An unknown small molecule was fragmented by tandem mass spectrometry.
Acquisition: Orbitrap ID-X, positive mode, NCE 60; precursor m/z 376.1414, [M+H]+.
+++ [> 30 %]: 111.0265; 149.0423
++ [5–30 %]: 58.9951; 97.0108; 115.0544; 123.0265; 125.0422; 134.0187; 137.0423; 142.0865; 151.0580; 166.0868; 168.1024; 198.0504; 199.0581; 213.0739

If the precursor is [M+H]+, then M = 376.1414 - 1.0073 = 375.1341 Da.
51 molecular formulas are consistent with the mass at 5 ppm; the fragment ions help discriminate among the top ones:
C15H20F3N5OS +0.2 ppm, 93%
C16H25NO7S -2.8 ppm, 91%
C18H19F2N5S +3.2 ppm, 93%
C11H22N9O2PS -3.6 ppm, 100%
C20H25NO2S2 +3.9 ppm, 100%
Equal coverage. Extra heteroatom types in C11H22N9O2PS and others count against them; C20H25NO2S2 stands (+3.9 ppm, RDBE 9).
Annotated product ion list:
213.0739 C14H13S+, loss of C6H13NO2S
151.0580 C9H11S+, loss of C11H15NO2S
149.0423 C9H9S+, loss of C11H17NO2S
142.0865 C7H12NO2+, loss of C13H14S2
137.0423 C8H9S+, loss of C12H17NO2S
134.0187 C8H6S+, loss of C12H20NO2S
125.0422 C7H9S+, loss of C13H17NO2S
123.0265 C7H7S+, loss of C13H19NO2S
97.0108 C5H5S+, loss of C15H21NO2S
Rough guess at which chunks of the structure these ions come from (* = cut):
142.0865 *CN1CCCC(C(=O)O)C1
Best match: tiagabine (C20H25NO2S2), SMILES Cc1ccsc1C(=CCCN1CCCC(C(=O)O)C1)c1sccc1C
Class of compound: Piperidines / Piperidinecarboxylic acids and derivatives
